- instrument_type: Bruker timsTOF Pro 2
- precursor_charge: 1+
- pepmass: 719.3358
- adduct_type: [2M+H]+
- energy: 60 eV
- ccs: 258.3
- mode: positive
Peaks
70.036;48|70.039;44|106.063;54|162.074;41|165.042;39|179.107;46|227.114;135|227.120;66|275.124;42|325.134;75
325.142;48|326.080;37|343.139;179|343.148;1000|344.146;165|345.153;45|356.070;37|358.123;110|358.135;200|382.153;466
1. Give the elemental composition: C19H22FN3O3
2. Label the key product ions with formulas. 325.134 C19H18FN2O2+; 106.063 C7H8N+
3. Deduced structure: N#Cc1c(F)cccc1C(=O)N1CCC(CC2OCCC2C(N)=O)CC1
